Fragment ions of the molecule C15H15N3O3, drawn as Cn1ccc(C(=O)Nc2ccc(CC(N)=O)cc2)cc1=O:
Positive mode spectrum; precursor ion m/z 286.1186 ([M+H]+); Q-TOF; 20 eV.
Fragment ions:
MZ 241.098 INT 100 [C14H13N2O2+]
MZ 286.120 INT 76 [C15H16N3O3+]
MZ 269.094 INT 28 [C15H13N2O3+]
MZ 136.040 INT 6 [C7H6NO2+]
MZ 107.050 INT 4
